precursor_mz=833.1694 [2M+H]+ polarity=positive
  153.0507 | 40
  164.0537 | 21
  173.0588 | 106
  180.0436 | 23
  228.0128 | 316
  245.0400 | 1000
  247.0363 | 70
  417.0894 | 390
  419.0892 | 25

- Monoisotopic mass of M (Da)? 416.0818
- Formula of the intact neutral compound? C18H16F4N2O3S
- Tentative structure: C1Cc2cc(S(=O)(=O)NC(C)c3ccccc3C(F)(F)F)c(F)cc2NC1=O
- Proper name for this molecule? 7-fluoro-2-oxo-N-{1-[2-(trifluoromethyl)phenyl]ethyl}-1,2,3,4-tetrahydroquinoline-6-sulfonamide
- Instrument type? Bruker timsTOF Pro 2
- Which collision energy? stepped 20/40/60 eV
- CCS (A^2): 275.6
